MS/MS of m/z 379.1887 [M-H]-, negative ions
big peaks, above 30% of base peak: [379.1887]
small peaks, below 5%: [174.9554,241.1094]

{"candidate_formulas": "C16H29FN2O7 (+0.3 ppm), C20H24N6O2 (-0.3 ppm), C14H30Cl2N8 (-2.8 ppm), C17H30F6S (-3.3 ppm); 31 CHNOPSFCl formulas within 5 ppm", "formula": "C20H24N6O2", "groups": "amide, benzene ring, pyrazole", "smiles": "Cc1cc(NC(=O)Cn2nc3n(c2=O)CCCCC3)n(Cc2ccccc2)n1", "instrument": "Orbitrap ID-X", "collision_energy": "NCE 20"}
